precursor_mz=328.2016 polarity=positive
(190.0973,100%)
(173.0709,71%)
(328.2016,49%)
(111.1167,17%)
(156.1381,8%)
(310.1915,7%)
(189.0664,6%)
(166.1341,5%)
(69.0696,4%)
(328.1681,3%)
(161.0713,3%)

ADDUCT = [M+H]+
FORMULA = C19H25N3O2
FRAGMENTS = 310.1915 C19H24N3O+; 190.0973 C10H12N3O+; 189.0664 C10H9N2O2+; 173.0709 C10H9N2O+; 166.1341 C9H16N3+; 156.1381 C9H18NO+; 111.1167 C8H15+; 69.0696 C5H9+
SMILES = C1CC(C(=O)NCCc2nnc(-c3ccccc3)o2)CCC1(C)C
INSTRUMENT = Orbitrap ID-X
COLLISION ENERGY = NCE 20%
